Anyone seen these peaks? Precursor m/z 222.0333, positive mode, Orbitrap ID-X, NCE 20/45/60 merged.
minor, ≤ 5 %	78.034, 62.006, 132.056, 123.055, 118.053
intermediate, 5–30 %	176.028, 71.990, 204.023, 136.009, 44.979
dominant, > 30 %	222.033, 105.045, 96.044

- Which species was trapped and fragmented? [M+H]+
- Which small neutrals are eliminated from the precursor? H2O (water) to 204.023, CH2O2 (formic acid (or H2O + CO)) to 176.028
- Molecular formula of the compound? C9H7N3O2S
- Tentative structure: O=C(O)c1csc(Nc2ccccn2)n1
